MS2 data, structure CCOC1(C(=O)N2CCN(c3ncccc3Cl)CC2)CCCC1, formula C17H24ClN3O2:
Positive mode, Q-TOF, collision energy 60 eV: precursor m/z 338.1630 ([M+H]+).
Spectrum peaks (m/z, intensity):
<productMz>67.056 85.066 95.050 111.996 113.097 119.061 128.027 129.022 141.022 153.022 154.018 155.038 166.030 181.053 182.051</productMz>
<ab>13 100 44 28 8 9 10 10 4 12 4 97 4 15 6</ab>
